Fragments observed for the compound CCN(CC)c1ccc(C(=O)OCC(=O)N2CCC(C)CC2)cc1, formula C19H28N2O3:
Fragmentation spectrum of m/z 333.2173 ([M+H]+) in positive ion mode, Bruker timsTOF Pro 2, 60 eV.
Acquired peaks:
high (> 30 %)	148.0763 [C9H10NO+]
mid (5–30 %)	77.0387 [C6H5+] 91.0542 [C7H7+] 92.0497 [C6H6N+] 96.0809 [C6H10N+] 118.0654 [C8H8N+] 120.0809 [C8H10N+]
Ion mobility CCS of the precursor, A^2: 194.6
